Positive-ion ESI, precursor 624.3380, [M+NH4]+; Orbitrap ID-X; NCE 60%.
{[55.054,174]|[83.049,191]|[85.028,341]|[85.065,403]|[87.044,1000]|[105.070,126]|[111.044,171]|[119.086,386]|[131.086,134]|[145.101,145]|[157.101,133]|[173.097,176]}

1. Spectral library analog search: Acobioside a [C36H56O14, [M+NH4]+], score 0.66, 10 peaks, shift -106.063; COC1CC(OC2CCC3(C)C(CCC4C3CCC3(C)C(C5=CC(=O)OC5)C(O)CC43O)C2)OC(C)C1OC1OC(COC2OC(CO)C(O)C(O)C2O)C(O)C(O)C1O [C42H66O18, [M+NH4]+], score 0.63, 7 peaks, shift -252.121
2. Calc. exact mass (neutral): 606.3040
3. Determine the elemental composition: C32H46O11
4. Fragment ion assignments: 119.086 C9H11+, 87.044 C4H7O2+, 85.065 C5H9O+
5. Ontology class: Steroids and steroid derivatives / Steroidal glycosides
6. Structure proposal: COC1C(O)C(C)OC(OC2C=C3C(OC(C)=O)CC4(O)C(CCC5(C)C(C6=CC(=O)OC6)CCC54O)C3(C)CC2)C1O
